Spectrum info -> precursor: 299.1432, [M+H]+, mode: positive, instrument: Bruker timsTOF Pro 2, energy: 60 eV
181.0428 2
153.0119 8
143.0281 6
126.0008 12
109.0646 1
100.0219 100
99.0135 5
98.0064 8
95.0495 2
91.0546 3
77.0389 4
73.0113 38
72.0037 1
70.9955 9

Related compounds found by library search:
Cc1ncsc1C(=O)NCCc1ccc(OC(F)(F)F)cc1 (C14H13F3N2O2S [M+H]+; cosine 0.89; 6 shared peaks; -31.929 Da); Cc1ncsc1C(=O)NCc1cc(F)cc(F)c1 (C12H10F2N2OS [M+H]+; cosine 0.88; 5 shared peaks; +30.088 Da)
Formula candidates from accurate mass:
C14H22N2O3S (+2.7 ppm), C12H27O4PS (-2.8 ppm), C15H15FN6 (+5.7 ppm), C14H22F4S (-6.4 ppm); 30 CHNOPSFCl formulas within 10 ppm
What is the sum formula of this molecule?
C14H22N2O3S
Can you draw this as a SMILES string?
CCOC1CC(CO)(NC(=O)c2scnc2C)C1(C)C
